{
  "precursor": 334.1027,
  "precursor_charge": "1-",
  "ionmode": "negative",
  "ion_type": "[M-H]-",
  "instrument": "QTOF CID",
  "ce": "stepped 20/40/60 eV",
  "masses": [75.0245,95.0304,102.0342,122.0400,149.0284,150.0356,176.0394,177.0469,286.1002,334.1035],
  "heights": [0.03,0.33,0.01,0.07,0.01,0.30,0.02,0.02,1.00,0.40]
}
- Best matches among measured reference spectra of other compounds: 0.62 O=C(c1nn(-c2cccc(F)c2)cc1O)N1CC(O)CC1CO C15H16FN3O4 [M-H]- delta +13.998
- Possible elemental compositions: C16H18FN3O2S (-1.2 ppm), C19H17N3OS (+2.2 ppm), C13H19F2N3O3S (-4.6 ppm); 68 CHNOPSFCl formulas within 10 ppm
- Empirical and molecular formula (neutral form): C16H18FN3O2S
- Assigned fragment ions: 286.1002 C15H13FN3O2-; 95.0304 C6H4F-
- What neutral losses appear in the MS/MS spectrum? CH4S (methanethiol) to 286.1002
- Which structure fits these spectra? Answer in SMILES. CSCC1CCCN1C(=O)c1nn(-c2cccc(F)c2)cc1O
- Any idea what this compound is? 1-(3-fluorophenyl)-3-{2-[(methylsulfanyl)methyl]pyrrolidine-1-carbonyl}-1H-pyrazol-4-ol
